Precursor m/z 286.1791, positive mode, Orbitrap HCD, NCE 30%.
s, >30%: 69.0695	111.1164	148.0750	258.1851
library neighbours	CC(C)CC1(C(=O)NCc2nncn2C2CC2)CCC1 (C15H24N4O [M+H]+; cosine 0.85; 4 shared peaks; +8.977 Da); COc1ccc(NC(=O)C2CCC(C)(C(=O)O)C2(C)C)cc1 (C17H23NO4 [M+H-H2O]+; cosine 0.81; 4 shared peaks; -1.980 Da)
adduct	[M+H-H2O]+
formula	C18H25NO3
fragments	258.1851 C17H24NO+, 148.0750 C9H10NO+, 111.1164 C8H15+, 69.0695 C5H9+
neutral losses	CO (carbon monoxide) to 258.1851
smiles	CC1(C(=O)O)CCC(C(=O)Nc2ccc(C)c(C)c2)C1(C)C
